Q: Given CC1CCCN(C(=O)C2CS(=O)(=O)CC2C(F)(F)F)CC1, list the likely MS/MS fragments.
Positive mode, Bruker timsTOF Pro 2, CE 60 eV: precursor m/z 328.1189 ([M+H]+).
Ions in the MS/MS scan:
# m/z (Th)  height  annotation
75.005  0.18  C3HF2+
77.021  0.95  C3H3F2+
83.030  0.43
99.998  0.13
100.986  0.22
101.021  0.17
103.036  0.66  C5H5F2+
114.128  0.56  C7H16N+
120.992  1.00
121.027  0.29  C5H4F3+
128.981  0.32
148.987  0.62  C5H3F2OS+
156.976  0.21
168.994  0.12  C5H4F3OS+
176.982  0.15
196.988  0.14  C6H4F3O2S+
